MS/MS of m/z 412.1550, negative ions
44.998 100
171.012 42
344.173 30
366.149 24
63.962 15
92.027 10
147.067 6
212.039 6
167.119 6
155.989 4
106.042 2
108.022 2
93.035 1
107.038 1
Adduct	[M+HCOO]-
Formula	C17H25N3O4S
Fragments	366.149 C17H24N3O4S-; 212.039 C9H10NO3S-; 171.012 C7H7O3S-; 167.119 C9H15N2O-; 155.989 C6H4O3S-; 92.027 C6H4O-; 63.962 O2S-
Neutral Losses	CH2O2 (formic acid from the adduct) to 366.149
Groups	methoxy; sulfonamide; urea; benzene ring; piperidine
Smiles	COc1ccc(S(=O)(=O)N2CC(NC(=O)N3CCC(C)CC3)C2)cc1
Instrument	Orbitrap ID-X, MSn scans merged into one pseudo-MS2
Collision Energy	stepped or merged NCE 15/20/40/60
